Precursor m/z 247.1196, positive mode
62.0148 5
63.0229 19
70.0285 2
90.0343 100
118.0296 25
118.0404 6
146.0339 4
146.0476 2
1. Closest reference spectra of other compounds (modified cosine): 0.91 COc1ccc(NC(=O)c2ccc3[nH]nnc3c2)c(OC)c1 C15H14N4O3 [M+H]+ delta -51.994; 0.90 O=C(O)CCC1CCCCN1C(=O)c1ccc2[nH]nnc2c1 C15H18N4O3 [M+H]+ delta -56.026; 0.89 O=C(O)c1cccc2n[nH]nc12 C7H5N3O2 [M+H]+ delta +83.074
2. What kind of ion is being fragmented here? [M+H]+
3. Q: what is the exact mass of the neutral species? 246.1117
4. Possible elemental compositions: C12H14N4O2 (+2.6 ppm), C10H19N2O3P (-4.1 ppm), C9H18ClF3N2 (+5.1 ppm), C6H16F2N4O4 (-6.7 ppm); 11 CHNOPSFCl formulas within 10 ppm
5. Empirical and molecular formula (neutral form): C12H14N4O2
6. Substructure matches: amide; benzene ring; morpholine
7. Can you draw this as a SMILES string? CC1COCCN1C(=O)c1ccc2[nH]nnc2c1
8. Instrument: Bruker timsTOF Pro 2
9. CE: 60 eV
10. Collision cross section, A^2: 157.0
